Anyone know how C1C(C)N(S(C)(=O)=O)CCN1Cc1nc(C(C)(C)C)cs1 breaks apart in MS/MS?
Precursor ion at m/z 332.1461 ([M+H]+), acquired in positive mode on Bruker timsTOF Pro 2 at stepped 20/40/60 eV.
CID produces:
(70.0656,35)
(84.0812,44)
(93.0703,26)
(97.0764,60)
(99.0267,75)
(111.0921,123)
(113.0424,90)
(113.1074,33)
(139.0452,23)
(154.0688,454)
(191.0852,912)
(332.1466,1000)
CCS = 172.2
